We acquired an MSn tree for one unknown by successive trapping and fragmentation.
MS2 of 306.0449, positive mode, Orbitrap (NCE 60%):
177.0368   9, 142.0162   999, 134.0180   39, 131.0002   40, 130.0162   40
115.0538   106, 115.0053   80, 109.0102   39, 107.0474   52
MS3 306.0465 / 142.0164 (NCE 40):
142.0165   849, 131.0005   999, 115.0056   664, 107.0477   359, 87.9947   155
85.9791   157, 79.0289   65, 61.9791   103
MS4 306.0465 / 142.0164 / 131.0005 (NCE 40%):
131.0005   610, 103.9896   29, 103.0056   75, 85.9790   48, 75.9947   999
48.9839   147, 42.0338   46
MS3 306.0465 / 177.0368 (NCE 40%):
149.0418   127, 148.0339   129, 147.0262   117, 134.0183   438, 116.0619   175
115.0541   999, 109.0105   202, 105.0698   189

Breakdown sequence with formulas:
C14H13ClN3OS+, minus C9H8OS gives C5H5ClN3+
C14H13ClN3OS+, minus C4H4ClN3 gives C10H9OS+
Precursor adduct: [M+H]+
Formula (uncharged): C14H12ClN3OS
Translate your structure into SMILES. Clc1cnc(NCC(c2ccsc2)c2ccco2)nc1
